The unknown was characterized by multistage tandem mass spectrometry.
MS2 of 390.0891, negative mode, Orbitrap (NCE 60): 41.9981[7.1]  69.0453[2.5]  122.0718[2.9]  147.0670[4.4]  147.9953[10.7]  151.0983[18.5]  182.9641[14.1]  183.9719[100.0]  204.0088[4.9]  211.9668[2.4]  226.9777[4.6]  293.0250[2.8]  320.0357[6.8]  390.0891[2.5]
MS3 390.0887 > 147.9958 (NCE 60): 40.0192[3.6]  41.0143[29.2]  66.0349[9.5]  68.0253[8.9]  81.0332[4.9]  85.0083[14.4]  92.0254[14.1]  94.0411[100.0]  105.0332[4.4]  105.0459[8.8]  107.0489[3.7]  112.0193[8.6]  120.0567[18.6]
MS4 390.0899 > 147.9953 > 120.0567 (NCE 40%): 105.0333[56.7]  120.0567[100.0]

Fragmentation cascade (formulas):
C18H18Cl2N5O- -(C10H15ClN4O)-> C8H3ClN-
Question: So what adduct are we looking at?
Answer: [M-H]-
Question: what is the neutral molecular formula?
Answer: C18H19Cl2N5O
Question: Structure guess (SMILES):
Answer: c1c(C(=O)N2CCC(c3nncn3CC)CC2)[nH]c2ccc(Cl)c(Cl)c12
